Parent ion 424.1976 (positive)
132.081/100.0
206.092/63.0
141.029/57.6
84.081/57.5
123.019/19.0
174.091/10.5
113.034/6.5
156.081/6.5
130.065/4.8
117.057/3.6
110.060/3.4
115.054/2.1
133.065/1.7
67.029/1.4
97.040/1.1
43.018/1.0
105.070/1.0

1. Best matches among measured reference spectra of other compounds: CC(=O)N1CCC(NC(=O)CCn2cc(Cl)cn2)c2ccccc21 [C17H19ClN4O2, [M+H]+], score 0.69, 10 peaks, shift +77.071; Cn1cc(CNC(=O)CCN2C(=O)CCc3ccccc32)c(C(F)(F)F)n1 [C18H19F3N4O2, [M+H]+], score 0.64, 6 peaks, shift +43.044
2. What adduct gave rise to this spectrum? [M+H]+
3. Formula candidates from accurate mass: C20H27F2N5OS (-0.3 ppm), C22H25N5O4 (-0.8 ppm), C17H34ClN5OS2 (+2.3 ppm), C19H31F2NO5S (+2.9 ppm); 58 CHNOPSFCl formulas within 5 ppm
4. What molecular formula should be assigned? C22H25N5O4
5. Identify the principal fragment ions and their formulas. 206.092 C10H12N3O2+; 174.091 C11H12NO+; 156.081 C11H10N+; 132.081 C9H10N+; 130.065 C9H8N+; 123.019 C5H3N2O2+; 117.057 C8H7N+; 84.081 C5H10N+
6. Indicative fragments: 84.081 = tetrahydropyridinium (piperidine type)
7. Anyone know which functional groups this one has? amide; benzene ring; piperidine
8. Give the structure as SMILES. CC(=O)N1CCC(NC(=O)C2CCCCN2C(=O)c2ccc(=O)[nH]n2)c2ccccc21
9. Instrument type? Orbitrap ID-X
10. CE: NCE 60
